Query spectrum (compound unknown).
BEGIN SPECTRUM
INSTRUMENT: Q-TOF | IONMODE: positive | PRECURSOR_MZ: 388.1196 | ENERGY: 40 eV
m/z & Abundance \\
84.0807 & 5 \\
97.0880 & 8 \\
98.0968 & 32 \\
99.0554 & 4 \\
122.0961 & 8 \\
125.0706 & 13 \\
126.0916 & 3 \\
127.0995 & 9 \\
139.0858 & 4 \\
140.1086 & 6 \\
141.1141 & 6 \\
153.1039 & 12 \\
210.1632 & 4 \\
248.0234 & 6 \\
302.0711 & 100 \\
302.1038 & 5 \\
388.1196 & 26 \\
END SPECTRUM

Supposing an [M+H]+ ion, M works out to 388.1196 - 1.0073 = 387.1123 Da.
Formula: C17H23Cl2N3O3, +1.7 ppm, RDBE 7 (one of 129 candidates at 10 ppm).
Here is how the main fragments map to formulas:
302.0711 C14H18Cl2NO2+, loss of C3H6N2O
153.1039 C8H13N2O+, loss of C9H11Cl2NO2
127.0995 C7H13NO+, loss of C10H11Cl2N2O2
125.0706 C6H9N2O+, loss of C11H15Cl2NO2
98.0968 C6H12N+, loss of C11H12Cl2N2O3
Interpreted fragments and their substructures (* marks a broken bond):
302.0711 *C1CCN(CC(O)COc2cc(Cl)ccc2Cl)CC1
153.1039 *CCC(CC*)N1CCNC1=O
127.0995 *C(O)CN1CCC(*)CC1
98.0968 *CN1CCC(*)CC1
Confirmed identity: 1-{1-[3-(2,5-dichlorophenoxy)-2-hydroxypropyl]piperidin-4-yl}imidazolidin-2-one, C17H23Cl2N3O3, O=C1NCCN1C1CCN(CC(O)COc2cc(Cl)ccc2Cl)CC1
